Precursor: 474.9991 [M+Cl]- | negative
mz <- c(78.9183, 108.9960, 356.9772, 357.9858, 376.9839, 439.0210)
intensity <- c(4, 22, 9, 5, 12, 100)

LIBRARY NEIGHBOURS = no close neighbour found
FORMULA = C17H15BrF2N4O3
CLASS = Benzoic acids and derivatives
SMILES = Cn1cnc2c(F)c(Nc3ccc(Br)cc3F)c(C(=O)NOCCO)cc21
NAME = Binimetinib
INSTRUMENT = Orbitrap ID-X
COLLISION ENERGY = NCE 20%
